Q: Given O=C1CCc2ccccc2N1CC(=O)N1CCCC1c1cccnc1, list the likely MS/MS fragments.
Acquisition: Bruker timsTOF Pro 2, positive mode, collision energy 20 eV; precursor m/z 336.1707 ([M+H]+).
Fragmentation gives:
132.081(4.3) C9H10N+ | 149.108(16.7) C9H13N2+ | 160.076(46.6) C10H10NO+ | 188.072(100.0) C11H10NO2+ | 336.172(11.5) C20H22N3O2+
